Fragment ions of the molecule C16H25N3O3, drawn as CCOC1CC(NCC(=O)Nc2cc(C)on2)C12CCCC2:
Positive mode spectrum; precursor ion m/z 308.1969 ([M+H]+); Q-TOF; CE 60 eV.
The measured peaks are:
65.039 21 C5H5+
67.054 57 C5H7+
77.039 534 C6H5+
79.055 999 C6H7+
81.070 154 C6H9+
91.054 345 C7H7+
94.066 41 C6H8N+
97.065 65 C6H9O+
99.056 55 C4H7N2O+
105.071 79 C8H9+
107.085 44 C8H11+
108.081 30 C7H10N+
